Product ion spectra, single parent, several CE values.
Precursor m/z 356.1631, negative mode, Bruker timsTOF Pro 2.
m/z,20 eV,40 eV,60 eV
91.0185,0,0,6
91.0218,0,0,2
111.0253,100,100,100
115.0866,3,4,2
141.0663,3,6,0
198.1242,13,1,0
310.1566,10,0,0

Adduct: [M+HCOO]-
Fragments: 198.1242 C9H16N3O2-; 111.0253 C6H4FO-
Formula: C15H22FN3O3
Smiles: CCNC(=O)C(C)NC(=O)NC(C)COc1ccc(F)cc1
